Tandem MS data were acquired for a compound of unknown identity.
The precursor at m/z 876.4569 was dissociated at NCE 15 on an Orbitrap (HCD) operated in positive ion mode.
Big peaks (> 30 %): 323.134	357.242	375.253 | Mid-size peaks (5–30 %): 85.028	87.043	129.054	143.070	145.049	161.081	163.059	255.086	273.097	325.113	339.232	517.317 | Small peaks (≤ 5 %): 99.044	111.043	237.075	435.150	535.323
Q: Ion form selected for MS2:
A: [M+NH4]+
Q: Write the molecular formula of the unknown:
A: C42H66O18
Q: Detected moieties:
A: lactone; alcohol; methoxy; glycoside; steroid-type tetracycle
Q: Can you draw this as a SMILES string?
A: COC1CC(OC2CCC3(C)C(CCC4C3CCC3(C)C(C5=CC(=O)OC5)C(O)CC43O)C2)OC(C)C1OC1OC(COC2OC(CO)C(O)C(O)C2O)C(O)C(O)C1O
